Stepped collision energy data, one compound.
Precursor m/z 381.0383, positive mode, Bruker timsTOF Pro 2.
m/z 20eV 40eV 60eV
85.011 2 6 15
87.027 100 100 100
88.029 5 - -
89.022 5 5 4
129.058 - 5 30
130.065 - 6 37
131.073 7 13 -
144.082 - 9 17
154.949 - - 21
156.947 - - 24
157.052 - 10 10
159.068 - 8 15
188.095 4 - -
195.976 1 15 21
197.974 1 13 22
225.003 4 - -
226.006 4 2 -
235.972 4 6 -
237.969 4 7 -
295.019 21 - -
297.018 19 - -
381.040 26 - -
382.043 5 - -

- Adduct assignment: [M+H]+
- Key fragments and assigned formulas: 295.019 C11H12BrN4O+, 159.068 C8H7N4+, 154.949 C6H4Br+, 87.027 C4H7S+, 85.011 C4H5S+
- Best-fit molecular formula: C15H17BrN4OS
- Identify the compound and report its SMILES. Cc1c(C(=O)N(C)C2CCSC2)nnn1-c1cccc(Br)c1
